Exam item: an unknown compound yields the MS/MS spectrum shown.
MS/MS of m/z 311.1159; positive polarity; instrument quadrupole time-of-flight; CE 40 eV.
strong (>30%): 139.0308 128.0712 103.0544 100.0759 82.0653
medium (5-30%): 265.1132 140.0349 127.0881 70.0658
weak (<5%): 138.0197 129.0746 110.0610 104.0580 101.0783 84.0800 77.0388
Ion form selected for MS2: [M+H]+
Precursor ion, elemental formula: C15H20ClN2O3+
m/z 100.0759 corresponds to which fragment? C5H10NO+
Which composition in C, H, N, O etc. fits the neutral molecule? C15H19ClN2O3
Give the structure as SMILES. c1cccc(C(C)NC(=O)CN2CCCC2C(=O)O)c1Cl
